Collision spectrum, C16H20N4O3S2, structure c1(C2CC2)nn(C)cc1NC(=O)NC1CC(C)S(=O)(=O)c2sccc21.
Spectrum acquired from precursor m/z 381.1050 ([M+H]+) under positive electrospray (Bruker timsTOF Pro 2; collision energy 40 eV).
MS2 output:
strong (>30%): 136.0348 164.0824
medium (5-30%): 135.0268 136.0508 138.1032 181.1090
CCS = 185.5
